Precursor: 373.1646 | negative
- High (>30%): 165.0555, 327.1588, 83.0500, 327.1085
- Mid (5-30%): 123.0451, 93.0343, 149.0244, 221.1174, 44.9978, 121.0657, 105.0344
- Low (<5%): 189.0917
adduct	[M+HCOO]-
candidate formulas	C21H25FS (+0.9 ppm), C20H24O4 (-3.2 ppm), C11H26FN4O4P (-3.6 ppm), C16H20N6O2 (+4.9 ppm); 20 CHNOPSFCl formulas within 5 ppm
formula	C20H24O4
class	Diarylheptanoids / Linear diarylheptanoids
groups	ketone; phenol; methoxy; benzene ring
smiles	COC(CCc1ccc(O)cc1)CC(=O)CCc1ccc(O)cc1
instrument	Orbitrap ID-X
collision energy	NCE 15/20/60 merged
